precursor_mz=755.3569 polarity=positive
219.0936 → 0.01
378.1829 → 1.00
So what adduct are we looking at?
[2M+H]+
So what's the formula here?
C22H23N3O3
Assign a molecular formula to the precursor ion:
C44H47N6O6+
Which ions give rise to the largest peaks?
378.1829 C22H24N3O3+
What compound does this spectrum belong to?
3,4,7-trimethyl-N-[2-oxo-1-(pyridin-3-yl)piperidin-3-yl]-1-benzofuran-2-carboxamide
In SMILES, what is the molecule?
C(=O)(NC1CCCN(c2cccnc2)C1=O)c1oc2c(C)ccc(C)c2c1C
Instrument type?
Bruker timsTOF Pro 2
Energy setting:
20 eV
Collision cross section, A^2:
272.4
